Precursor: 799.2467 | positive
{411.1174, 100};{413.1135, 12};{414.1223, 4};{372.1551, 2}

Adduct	[2M+Na]+
Neutral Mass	388.1279
Formula	C20H24N2O2S2
Instrument	Bruker timsTOF Pro 2
Collision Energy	60 eV
Ccs	262.6
